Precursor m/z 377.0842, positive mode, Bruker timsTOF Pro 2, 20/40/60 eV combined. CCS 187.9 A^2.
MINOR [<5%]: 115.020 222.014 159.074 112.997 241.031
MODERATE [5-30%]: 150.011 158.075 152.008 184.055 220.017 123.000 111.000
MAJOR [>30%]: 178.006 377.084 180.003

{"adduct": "[M+H]+", "neutral_mass": "376.0761", "precursor_ion": "C17H18ClN4O2S+", "fragments": "178.006 C9H5ClNO+; 158.075 C6H12N3S+; 150.011 C8H5ClN+", "formula": "C17H17ClN4O2S", "groups": "amide, benzene ring, aryl chloride", "name": "3-(2-chlorophenyl)-5-methyl-N-[5-(2-methylpropyl)-1,3,4-thiadiazol-2-yl]-1,2-oxazole-4-carboxamide", "smiles": "Cc1onc(-c2ccccc2Cl)c1C(=O)Nc1nnc(CC(C)C)s1"}
